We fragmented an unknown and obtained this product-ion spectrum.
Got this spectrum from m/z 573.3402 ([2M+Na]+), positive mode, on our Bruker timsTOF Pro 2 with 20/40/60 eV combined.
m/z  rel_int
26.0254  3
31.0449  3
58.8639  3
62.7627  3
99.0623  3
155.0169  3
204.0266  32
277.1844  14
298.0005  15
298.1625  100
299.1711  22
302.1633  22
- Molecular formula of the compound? C14H21N5O
- Any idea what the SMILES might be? CCc1cc(N2CCC3C(C2)NC(=O)N3C)nc(C)n1
